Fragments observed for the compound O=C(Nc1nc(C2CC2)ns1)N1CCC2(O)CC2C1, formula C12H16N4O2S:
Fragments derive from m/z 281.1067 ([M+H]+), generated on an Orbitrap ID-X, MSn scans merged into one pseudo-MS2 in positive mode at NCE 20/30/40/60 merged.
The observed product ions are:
Moderate:
197.0491 [C7H9N4OS+] 98.0236 85.0647 [C5H9O+] 69.0334 [C4H5O+] 56.0130 [C2H2NO+] 43.0291 [CH3N2+] 42.0338 [C2H4N+]
Intense:
281.1069 [C12H17N4O2S+] 168.0226 [C6H6N3OS+] 142.0433 [C5H8N3S+] 114.0913 [C6H12NO+] 100.0214 75.0010 70.0286 [C3H4NO+] 69.0082 [C2HN2O+] 68.0494 [C4H6N+]
